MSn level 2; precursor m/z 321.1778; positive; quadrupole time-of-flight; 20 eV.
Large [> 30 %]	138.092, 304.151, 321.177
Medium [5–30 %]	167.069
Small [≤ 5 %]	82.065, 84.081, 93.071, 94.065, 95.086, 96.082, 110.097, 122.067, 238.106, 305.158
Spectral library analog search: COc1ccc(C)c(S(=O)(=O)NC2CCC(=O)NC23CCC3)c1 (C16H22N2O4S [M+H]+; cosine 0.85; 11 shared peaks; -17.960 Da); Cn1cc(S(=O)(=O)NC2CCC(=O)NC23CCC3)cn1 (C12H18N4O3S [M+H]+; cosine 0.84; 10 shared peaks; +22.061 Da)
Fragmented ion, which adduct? [M+H]+
So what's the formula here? C18H22F2N2O
What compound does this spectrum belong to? 9-{[3-(3,5-difluorophenyl)cyclobutyl]amino}-5-azaspiro[3.5]nonan-6-one
Output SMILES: O=C1CCC(NC2CC(c3cc(F)cc(F)c3)C2)C2(CCC2)N1
